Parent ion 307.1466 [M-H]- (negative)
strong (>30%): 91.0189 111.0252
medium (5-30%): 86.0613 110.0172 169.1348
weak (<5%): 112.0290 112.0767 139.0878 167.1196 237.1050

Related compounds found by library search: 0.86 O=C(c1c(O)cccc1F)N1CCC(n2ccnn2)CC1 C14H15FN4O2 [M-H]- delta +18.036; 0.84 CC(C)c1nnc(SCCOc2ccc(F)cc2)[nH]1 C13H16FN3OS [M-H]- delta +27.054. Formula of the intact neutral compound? C16H21FN2O3. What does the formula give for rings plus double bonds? 7. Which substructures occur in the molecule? amide, phenol, benzene ring, piperidine, aryl fluoride. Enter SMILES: CC(C)C(=O)NC1CCCN(C(=O)c2c(O)cccc2F)C1. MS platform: Bruker timsTOF Pro 2. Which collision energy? 60 eV. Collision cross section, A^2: 170.2.
